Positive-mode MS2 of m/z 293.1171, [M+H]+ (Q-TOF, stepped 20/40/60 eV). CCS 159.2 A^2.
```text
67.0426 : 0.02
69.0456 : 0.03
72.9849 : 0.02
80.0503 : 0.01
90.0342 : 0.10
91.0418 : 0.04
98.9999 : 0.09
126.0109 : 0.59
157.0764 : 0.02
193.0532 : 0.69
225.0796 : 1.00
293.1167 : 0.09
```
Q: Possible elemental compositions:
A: C14H17ClN4O (+2.5 ppm), C13H22Cl2N2O (-3.7 ppm), C11H21ClN4OS (-9.0 ppm); 39 CHNOPSFCl formulas within 10 ppm
Q: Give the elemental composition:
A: C14H17ClN4O
Q: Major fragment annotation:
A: 225.0796 C11H14ClN2O+; 193.0532 C10H10ClN2+; 126.0109 C6H5ClN+
Q: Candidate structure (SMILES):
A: COC1CC(c2ncc[nH]2)N(Cc2ccncc2Cl)C1
Q: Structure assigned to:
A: 3-chloro-4-{[(4R)-2-(1H-imidazol-2-yl)-4-methoxypyrrolidin-1-yl]methyl}pyridine
